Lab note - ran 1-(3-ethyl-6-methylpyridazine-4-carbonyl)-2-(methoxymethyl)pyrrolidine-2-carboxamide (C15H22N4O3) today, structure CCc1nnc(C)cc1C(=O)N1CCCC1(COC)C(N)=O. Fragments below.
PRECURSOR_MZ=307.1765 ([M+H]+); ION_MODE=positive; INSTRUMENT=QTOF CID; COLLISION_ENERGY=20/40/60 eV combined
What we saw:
mz:77.0393 ab:6
mz:80.0503 ab:2 C5H6N+
mz:82.0658 ab:3 C5H8N+
mz:91.0550 ab:3
mz:94.0601 ab:2
mz:108.0688 ab:3 C6H8N2+
mz:114.0919 ab:10 C6H12NO+
mz:121.0765 ab:22 C7H9N2+
mz:122.0839 ab:13 C7H10N2+
mz:123.0918 ab:8 C7H11N2+
mz:149.0714 ab:17 C8H9N2O+
mz:151.0871 ab:11 C8H11N2O+
mz:262.1557 ab:4 C14H20N3O2+
mz:307.1775 ab:100 C15H23N4O3+
